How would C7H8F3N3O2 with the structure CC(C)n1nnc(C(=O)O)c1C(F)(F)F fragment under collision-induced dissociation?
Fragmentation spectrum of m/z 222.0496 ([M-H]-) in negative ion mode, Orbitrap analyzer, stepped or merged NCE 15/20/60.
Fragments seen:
[50.0031 2; 68.9953 33 <CF3->; 80.0501 12; 87.9999 4; 90.0345 2; 106.9985 22; 108.0064 2; 110.0408 18; 130.0470 15; 136.0125 23 <C3HF3N3->; 178.0595 100 <C6H7F3N3->; 222.0493 3 <C7H7F3N3O2->]
